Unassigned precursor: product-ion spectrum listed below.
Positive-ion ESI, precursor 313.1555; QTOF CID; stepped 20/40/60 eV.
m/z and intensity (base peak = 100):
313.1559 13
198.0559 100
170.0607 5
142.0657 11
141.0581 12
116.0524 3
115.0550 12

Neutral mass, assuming [M+H]+: 313.1555 - 1.0073 = 312.1482 Da.
Mass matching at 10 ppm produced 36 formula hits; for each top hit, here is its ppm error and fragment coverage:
C11H20N8OS +0.5 ppm, 95%
C9H22FN6O3P +2.3 ppm, 98%
C18H20N2O3 +2.7 ppm, 98%
C8H18F2N8O3 +3.9 ppm, 89%
C11H17FN8O2 +7.6 ppm, 95%
Result: C18H20N2O3 (+2.7 ppm, RDBE 10). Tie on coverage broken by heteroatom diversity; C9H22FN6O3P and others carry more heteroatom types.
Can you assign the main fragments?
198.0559 C12H8NO2+, loss of C6H13NO
170.0607 C11H8NO+, loss of C7H13NO2
142.0657 C10H8N+, loss of C8H13NO3
141.0581 C10H7N+, loss of C8H14NO3
Cleaved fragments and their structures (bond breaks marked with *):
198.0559 *C(=O)c1ccc(Oc2cccnc2)cc1
170.0607 *c1ccc(Oc2cccnc2)cc1
Our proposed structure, CCOC1CCN(C(=O)c2ccc(Oc3cccnc3)cc2)C1, matches the formula C18H20N2O3.
